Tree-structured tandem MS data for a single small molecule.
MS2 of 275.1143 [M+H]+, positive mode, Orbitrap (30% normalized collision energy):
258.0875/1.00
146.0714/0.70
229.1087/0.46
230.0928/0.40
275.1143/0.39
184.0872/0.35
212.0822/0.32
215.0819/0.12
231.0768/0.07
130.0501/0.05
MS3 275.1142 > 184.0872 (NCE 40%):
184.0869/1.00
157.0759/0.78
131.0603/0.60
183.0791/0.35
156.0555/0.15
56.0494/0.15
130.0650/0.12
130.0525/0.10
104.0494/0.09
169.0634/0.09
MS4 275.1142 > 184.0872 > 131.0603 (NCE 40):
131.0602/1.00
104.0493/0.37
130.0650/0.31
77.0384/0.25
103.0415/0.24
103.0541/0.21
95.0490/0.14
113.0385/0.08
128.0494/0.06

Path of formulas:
C13H15N4O3+ -(C2H5NO3)-> C11H10N3+ -(C3H3N)-> C8H7N2+
Q: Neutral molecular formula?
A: C13H14N4O3
Q: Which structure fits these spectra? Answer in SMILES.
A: C(N)(=O)CCC(Nc1ncnc2ccccc12)C(=O)O
